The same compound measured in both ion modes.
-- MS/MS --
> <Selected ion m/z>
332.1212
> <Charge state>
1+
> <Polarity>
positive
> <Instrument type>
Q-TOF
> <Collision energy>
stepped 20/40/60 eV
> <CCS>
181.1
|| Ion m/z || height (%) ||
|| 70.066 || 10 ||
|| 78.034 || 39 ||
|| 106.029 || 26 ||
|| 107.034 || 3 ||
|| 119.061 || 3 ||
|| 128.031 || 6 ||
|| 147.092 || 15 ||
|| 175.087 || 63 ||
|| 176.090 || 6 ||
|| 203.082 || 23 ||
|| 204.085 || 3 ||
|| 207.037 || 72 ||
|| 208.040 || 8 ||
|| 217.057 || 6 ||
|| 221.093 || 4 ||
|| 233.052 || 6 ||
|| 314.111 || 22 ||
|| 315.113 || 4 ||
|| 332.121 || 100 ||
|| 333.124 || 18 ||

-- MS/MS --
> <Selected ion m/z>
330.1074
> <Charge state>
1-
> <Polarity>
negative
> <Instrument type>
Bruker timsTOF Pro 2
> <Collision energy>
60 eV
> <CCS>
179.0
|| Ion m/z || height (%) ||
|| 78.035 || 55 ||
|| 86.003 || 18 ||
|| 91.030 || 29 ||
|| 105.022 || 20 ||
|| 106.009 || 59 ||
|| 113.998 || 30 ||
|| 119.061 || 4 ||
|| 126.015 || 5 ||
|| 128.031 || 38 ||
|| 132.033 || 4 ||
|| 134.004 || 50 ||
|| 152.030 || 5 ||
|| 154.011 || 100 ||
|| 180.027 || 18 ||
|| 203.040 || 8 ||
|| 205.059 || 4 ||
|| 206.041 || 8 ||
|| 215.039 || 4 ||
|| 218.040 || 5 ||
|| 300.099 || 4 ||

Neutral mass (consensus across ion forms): 331.1139 from 332.1212 as [M+H]+; 331.1147 from 330.1074 as [M-H]-
{"formula": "C17H15F2N3O2", "fragments": "from the [M-H]- precursor, 154.011 C7H2F2NO-, 134.004 C7HFNO-, 128.031 C6H4F2N-, 106.009 C6HFN-, 78.035 C5H4N-", "name": "N-(3,4-difluorophenyl)-6-(pyrrolidine-1-carbonyl)pyridine-2-carboxamide", "smiles": "O=C(Nc1ccc(F)c(F)c1)c1cccc(C(=O)N2CCCC2)n1"}
